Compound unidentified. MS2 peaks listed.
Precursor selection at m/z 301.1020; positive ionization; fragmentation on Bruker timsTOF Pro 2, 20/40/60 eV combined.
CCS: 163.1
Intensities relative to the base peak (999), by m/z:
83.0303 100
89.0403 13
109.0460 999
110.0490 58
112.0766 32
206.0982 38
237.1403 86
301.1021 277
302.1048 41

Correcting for [M+H]+, the parent compound comes out at 301.1020 - 1.0073 = 300.0947 Da.
Candidates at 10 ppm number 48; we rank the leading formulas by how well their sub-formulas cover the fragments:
C13H17FN2O3S +1.1 ppm, 97%
C10H18F2N2O4S -2.7 ppm, 97%
C7H18FN6O2PS +4.5 ppm, 97%
Spectrum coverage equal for C13H17FN2O3S and C10H18F2N2O4S. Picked C13H17FN2O3S, +1.1 ppm, RDBE 6.
Major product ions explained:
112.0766 C6H10NO+, loss of C7H8FNO2S
109.0460 C7H6F+, loss of C6H12N2O3S; fluorobenzyl
The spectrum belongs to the C13H17FN2O3S compound CN1CC(NS(=O)(=O)Cc2cccc(F)c2)CCC1=O.
